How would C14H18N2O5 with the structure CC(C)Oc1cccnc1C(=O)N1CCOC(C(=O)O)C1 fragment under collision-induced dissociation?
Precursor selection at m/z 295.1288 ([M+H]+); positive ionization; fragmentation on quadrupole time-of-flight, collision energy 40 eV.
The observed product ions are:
[86.060,45] [94.029,100] [122.024,45] [122.061,5] [132.066,23] [146.061,9]
